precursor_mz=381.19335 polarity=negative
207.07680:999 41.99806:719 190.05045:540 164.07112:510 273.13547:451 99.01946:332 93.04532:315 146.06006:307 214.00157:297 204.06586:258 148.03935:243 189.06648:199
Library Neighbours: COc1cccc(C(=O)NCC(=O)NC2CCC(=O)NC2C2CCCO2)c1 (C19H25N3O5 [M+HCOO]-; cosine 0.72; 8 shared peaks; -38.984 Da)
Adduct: [M-H]-
Neutral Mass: 382.2005
Candidate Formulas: C21H26N4O3 (+0.4 ppm), C18H35FO3S2 (-1.4 ppm), C19H31N2O4P (-4.0 ppm), C21H29ClF2N2 (+5.0 ppm); 32 CHNOPSFCl formulas within 5 ppm
Formula: C21H26N4O3
Precursor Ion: C21H25N4O3-
Fragments: 207.07680 C10H11N2O3-; 190.05045 C10H8NO3-; 41.99806 CNO-
Diagnostic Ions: 41.99806 = cyanate
Smiles: COc1cccc(C(=O)NCC(=O)NCC2CCN(c3ccncc3)CC2)c1
Instrument: Orbitrap ID-X
Collision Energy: 45% (normalized)
